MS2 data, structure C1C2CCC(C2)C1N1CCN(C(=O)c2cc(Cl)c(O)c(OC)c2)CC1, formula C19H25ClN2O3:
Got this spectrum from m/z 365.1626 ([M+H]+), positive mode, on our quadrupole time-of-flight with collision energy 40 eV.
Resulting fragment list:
87.092 2 C4H11N2+
95.086 7 C7H11+
157.006 5 C7H6ClO2+
181.171 6 C11H21N2+
185.001 100 C8H6ClO3+
228.043 2 C10H11ClNO3+
254.058 2 C12H13ClNO3+
365.164 2 C19H26ClN2O3+
